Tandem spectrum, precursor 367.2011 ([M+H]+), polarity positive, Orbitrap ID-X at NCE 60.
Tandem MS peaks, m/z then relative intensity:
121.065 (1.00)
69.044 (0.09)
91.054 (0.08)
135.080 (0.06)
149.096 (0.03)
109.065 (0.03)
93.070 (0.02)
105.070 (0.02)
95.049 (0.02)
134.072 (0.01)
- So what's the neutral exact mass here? 366.1943
- Ion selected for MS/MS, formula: C22H27N2O3+
- Annotate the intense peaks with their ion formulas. 149.096 C10H13O+; 135.080 C9H11O+; 121.065 C8H9O+; 91.054 C7H7+; 69.044 C3H5N2+
- Fragment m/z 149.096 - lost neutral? C12H14N2O2
- Which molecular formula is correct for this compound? C22H26N2O3
- Class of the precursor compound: Benzene and substituted derivatives / Benzylethers
- Structure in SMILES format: COc1ccc(CCCOC(Cn2ccnc2)c2ccc(OC)cc2)cc1
